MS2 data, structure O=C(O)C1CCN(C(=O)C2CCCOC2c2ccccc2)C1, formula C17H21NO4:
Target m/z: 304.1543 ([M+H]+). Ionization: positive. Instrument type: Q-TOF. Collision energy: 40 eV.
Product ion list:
pic 69.033 / 65 [C4H5O+]
pic 70.066 / 46 [C4H8N+]
pic 91.055 / 253 [C7H7+]
pic 96.045 / 114 [C5H6NO+]
pic 98.060 / 176 [C5H8NO+]
pic 105.032 / 46 [C7H5O+]
pic 114.056 / 176 [C5H8NO2+]
pic 115.055 / 75 [C9H7+]
pic 117.071 / 467 [C9H9+]
pic 124.040 / 310 [C6H6NO2+]
pic 128.063 / 277 [C10H8+]
pic 133.065 / 139 [C9H9O+]
pic 142.050 / 271 [C6H8NO3+]
pic 143.086 / 97 [C11H11+]
pic 145.066 / 286 [C10H9O+]
pic 145.102 / 43 [C11H13+]
pic 154.088 / 135 [C8H12NO2+]
pic 171.079 / 100 [C12H11O+]
pic 186.104 / 53 [C13H14O+]
pic 204.102 / 999 [C12H14NO2+]
